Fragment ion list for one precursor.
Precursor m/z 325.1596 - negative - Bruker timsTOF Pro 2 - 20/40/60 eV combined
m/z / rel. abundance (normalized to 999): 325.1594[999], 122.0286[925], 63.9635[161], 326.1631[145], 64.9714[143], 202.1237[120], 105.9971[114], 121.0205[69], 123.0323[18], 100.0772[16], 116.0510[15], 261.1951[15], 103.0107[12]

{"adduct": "[M-H]-", "neutral_mass": "326.1664", "precursor_ion": "C16H25N2O3S-", "fragments": "122.0286 C3H8NO2S-, 64.9714 HO2S-, 63.9635 O2S-", "formula": "C16H26N2O3S", "rdbe": "5", "groups": "amide, sulfonamide, benzene ring", "smiles": "CC(C)NS(=O)(=O)Cc1ccccc1CNC(=O)C(C)(C)C", "name": "2,2-dimethyl-N-[(2-{[(propan-2-yl)sulfamoyl]methyl}phenyl)methyl]propanamide"}
